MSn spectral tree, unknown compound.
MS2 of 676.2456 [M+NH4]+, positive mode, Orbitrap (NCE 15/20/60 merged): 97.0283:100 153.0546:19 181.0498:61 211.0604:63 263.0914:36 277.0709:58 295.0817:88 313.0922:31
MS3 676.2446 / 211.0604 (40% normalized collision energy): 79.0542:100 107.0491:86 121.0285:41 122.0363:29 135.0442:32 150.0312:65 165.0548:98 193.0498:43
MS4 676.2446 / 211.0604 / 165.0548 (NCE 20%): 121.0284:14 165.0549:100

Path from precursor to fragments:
C29H42NO17+, minus C19H31NO12 gives C10H11O5+, minus CH2O2 gives C9H9O3+
Composition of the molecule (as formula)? C29H38O17. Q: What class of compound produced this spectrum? Hydrolyzable tannins. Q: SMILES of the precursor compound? COc1cc(C(=O)OCC2(O)COC(OCC3OC(Oc4c(OC)cc(CO)cc4OC)C(O)C(O)C3O)C2O)cc(OC)c1O.
